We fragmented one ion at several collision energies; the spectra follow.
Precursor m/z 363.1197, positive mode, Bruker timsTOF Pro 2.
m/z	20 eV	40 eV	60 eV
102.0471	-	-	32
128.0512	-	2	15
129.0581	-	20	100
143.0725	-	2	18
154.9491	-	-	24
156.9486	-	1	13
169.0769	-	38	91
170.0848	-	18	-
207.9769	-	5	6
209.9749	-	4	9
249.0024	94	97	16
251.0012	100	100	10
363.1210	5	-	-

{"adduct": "[M+H]+", "fragments": "249.0024 C11H10BrN2+, 170.0848 C11H10N2+, 169.0769 C11H9N2+, 154.9491 C6H4Br+", "formula": "C17H23BrN4", "smiles": "Cc1nn(-c2ccc(Br)cc2)cc1CN(C)C1CCNCC1", "name": "N-{[1-(4-bromophenyl)-3-methyl-1H-pyrazol-4-yl]methyl}-N-methylpiperidin-4-amine"}
